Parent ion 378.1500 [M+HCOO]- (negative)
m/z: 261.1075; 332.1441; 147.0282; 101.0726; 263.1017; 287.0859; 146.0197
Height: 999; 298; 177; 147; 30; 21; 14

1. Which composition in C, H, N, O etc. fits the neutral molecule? C17H23N3O2S
2. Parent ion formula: C18H24N3O4S-
3. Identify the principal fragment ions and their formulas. 332.1441 C17H22N3O2S-; 261.1075 C14H17N2OS-; 147.0282 C9H7S-
4. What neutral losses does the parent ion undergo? CH2O2 (formic acid from the adduct) to 332.1441
5. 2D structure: CCNC(=O)NC(C)(C)C(=O)NCCc1csc2ccccc12
6. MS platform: Bruker timsTOF Pro 2
7. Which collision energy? stepped 20/40/60 eV
8. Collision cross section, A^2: 191.9
